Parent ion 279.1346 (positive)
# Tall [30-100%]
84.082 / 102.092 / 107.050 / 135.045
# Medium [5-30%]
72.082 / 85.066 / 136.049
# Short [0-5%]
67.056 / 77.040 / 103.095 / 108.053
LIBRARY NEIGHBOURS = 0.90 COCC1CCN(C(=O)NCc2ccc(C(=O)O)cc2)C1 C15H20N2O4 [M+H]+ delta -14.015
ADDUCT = [M+H]+
FORMULA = C14H18N2O4
FRAGMENTS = 135.045 C8H7O2+, 107.050 C7H7O+, 102.092 C5H12NO+, 85.066 C5H9O+, 84.082 C5H10N+
DIAGNOSTIC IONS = 77.040 = phenyl
RDBE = 7
GROUPS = carboxylic acid, urea, benzene ring
SMILES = CC1OCCC1NC(=O)NCc1ccc(C(=O)O)cc1
INSTRUMENT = Bruker timsTOF Pro 2
COLLISION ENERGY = 40 eV
CCS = 165.6
